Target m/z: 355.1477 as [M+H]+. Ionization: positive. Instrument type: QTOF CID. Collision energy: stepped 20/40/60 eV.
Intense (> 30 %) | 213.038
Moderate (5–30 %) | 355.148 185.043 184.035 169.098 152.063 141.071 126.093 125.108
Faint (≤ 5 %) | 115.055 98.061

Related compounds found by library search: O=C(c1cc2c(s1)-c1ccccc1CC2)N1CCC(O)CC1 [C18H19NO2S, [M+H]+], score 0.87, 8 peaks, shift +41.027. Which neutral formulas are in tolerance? C20H22N2O2S (+0.6 ppm), C18H27O3PS (-4.0 ppm), C14H24F2N2O4S (-5.8 ppm), C12H21ClF2N6O2 (+6.1 ppm), C17H24Cl2N4 (+7.4 ppm); 76 CHNOPSFCl formulas within 10 ppm. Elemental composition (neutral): C20H22N2O2S. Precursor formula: C20H23N2O2S+. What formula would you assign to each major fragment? 213.038 C13H9OS+; 185.043 C12H9S+; 169.098 C8H13N2O2+. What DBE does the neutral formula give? 11. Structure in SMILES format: O=C(NCCCN1CCCC1=O)c1cc2c(s1)-c1ccccc1CC2. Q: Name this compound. N-[3-(2-oxopyrrolidin-1-yl)propyl]-4H,5H-naphtho[1,2-b]thiophene-2-carboxamide.
